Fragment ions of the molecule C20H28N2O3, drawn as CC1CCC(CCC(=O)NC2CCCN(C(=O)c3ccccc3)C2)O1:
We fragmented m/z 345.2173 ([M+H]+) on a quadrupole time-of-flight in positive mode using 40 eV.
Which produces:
Peak | m/z | Relative intensity (%)
:-: | :-: | :-:
1 | 77.0386 | 11
2 | 81.0700 | 28
3 | 84.0810 | 11
4 | 95.0857 | 23
5 | 105.0338 | 100
6 | 123.0809 | 13
7 | 188.1078 | 49
8 | 205.1337 | 10
